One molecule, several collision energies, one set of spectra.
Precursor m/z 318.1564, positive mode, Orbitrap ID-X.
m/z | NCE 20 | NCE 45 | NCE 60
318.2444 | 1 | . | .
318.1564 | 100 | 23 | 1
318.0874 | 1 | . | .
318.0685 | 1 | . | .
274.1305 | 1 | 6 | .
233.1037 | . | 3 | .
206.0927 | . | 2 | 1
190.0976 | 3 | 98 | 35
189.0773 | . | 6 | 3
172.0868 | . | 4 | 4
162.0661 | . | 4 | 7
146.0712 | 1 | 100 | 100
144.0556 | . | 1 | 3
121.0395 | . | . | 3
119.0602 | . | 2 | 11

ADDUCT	[M+H]+
FORMULA	C15H19N5O3
SMILES	CC(C)NC(=O)c1nc(-c2ccnc(N3CCOCC3)c2)no1
NAME	3-[2-(MORPHOLIN-4-YL)PYRIDIN-4-YL]-N-(PROPAN-2-YL)-1,2,4-OXADIAZOLE-5-CARBOXAMIDE
